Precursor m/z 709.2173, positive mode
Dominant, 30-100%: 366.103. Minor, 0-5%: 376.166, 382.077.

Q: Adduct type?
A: [2M+Na]+
Q: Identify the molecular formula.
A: C18H15F2N3O2
Q: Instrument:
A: Bruker timsTOF Pro 2
Q: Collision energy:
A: stepped 20/40/60 eV
Q: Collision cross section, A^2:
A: 260.0
